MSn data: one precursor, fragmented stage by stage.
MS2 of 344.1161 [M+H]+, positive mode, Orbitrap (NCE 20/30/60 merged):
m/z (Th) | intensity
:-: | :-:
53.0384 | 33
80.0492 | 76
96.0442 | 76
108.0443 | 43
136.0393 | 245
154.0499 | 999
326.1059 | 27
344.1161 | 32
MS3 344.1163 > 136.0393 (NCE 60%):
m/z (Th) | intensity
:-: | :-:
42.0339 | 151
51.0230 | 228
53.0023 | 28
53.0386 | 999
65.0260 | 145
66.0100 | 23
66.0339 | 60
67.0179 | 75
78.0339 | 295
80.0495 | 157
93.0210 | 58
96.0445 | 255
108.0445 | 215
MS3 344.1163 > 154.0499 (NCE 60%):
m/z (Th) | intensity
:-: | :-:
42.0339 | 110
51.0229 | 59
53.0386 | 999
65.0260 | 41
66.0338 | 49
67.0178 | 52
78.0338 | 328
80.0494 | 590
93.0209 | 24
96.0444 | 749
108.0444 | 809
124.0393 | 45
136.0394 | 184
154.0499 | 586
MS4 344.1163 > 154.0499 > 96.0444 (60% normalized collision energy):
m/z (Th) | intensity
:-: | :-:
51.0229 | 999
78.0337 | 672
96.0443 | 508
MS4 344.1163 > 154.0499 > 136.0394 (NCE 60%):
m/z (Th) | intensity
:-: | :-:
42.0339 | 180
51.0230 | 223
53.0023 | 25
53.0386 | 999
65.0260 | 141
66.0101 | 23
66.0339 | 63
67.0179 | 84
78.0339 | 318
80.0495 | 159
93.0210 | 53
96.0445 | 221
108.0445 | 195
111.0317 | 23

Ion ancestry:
C18H19ClN3O2+ -(C11H13ClN2)-> C7H6NO2+
Give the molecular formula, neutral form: C18H18ClN3O2
Structural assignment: O=c1c(C(=O)N2CCN(C3CC3)c3ccc(Cl)cc32)cccn1C
